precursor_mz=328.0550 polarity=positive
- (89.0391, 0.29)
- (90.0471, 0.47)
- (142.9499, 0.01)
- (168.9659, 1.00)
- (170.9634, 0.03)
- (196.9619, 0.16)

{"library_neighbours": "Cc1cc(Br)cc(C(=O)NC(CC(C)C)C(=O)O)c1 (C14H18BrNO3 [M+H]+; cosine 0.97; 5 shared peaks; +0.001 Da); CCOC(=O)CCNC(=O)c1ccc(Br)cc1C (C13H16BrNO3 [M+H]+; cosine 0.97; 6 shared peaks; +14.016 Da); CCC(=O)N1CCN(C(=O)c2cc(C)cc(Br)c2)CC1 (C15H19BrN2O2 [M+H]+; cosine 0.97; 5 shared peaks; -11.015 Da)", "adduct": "[M+H]+", "formula": "C14H18BrNO3", "groups": "amide, alcohol, methoxy, benzene ring, pyrrolidine, aryl bromide", "smiles": "COC1CC(CO)N(C(=O)c2cc(Br)ccc2C)C1", "name": "[(2S,4R)-1-(5-bromo-2-methylbenzoyl)-4-methoxypyrrolidin-2-yl]methanol", "instrument": "Bruker timsTOF Pro 2", "collision_energy": "60 eV", "ccs": "164.3"}
